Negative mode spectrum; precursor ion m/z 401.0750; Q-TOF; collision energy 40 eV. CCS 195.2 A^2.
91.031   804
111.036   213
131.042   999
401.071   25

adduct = [M-H]-
formula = C17H18Cl2F2N4O
fragments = 131.042 C5H5F2N2-, 111.036 C5H4FN2-
smiles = Cn1cc(C(=O)NC2CCCN(c3ccc(Cl)cc3Cl)C2)c(C(F)F)n1
